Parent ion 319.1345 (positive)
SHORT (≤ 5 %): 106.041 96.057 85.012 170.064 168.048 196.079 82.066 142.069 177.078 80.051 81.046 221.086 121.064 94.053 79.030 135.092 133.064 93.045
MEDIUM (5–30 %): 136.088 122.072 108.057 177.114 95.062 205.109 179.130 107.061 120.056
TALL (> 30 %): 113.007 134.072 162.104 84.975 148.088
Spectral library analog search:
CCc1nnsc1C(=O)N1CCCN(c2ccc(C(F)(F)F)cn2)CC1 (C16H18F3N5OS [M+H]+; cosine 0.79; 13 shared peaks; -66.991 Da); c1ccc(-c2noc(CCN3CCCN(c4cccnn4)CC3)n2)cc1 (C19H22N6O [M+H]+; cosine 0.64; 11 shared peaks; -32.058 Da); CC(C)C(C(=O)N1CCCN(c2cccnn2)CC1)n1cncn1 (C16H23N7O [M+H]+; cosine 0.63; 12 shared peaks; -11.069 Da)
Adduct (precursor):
[M+H]+
Determine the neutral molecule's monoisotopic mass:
318.1263
Candidate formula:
C14H18N6OS
Inferred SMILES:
CCc1nnsc1C(=O)N1CCCN(c2cccnn2)CC1
Which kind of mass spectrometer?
Bruker timsTOF Pro 2
Collision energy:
40 eV
CCS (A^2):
239.3
